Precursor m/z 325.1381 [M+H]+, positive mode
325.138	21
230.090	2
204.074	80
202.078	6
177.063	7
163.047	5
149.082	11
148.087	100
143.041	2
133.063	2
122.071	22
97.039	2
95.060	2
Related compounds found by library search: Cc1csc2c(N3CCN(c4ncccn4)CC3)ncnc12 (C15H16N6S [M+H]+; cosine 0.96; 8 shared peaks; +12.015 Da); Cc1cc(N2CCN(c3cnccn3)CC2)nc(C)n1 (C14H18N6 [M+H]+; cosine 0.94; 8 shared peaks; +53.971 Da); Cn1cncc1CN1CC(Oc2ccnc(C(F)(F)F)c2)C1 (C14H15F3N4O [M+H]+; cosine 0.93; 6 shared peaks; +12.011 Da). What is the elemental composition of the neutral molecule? C14H15F3N6. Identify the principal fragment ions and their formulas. 204.074 C8H9F3N3+, 148.087 C8H10N3+, 122.071 C6H8N3+. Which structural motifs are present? piperazine; pyrimidine; trifluoromethyl. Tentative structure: Cc1nc(N2CCN(c3cnccn3)CC2)cc(C(F)(F)F)n1. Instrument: Orbitrap ID-X. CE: NCE 45.
